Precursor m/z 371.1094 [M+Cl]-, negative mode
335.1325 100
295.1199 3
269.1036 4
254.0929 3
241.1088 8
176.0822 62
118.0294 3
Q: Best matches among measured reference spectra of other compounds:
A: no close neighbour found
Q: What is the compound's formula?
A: C16H18F2N4O2
Q: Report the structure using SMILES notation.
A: O=C(Nc1cc(C2CCCC2)[nH]n1)c1ccc(OCC(F)F)nc1
Q: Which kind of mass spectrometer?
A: Orbitrap ID-X, MSn scans merged into one pseudo-MS2
Q: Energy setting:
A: stepped or merged NCE 15/20/40/60
